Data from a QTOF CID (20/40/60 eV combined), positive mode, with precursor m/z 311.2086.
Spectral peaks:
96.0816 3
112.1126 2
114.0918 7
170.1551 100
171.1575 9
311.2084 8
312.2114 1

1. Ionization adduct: [M+H]+
2. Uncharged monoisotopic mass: 310.2005
3. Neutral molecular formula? C15H26N4O3
4. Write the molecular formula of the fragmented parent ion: C15H27N4O3+
5. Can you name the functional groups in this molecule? amide, tertiary amine, morpholine
6. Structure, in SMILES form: C(C(=O)N(C)Cc1ncon1)(C(C)C)N1CC(C)OC(C)C1
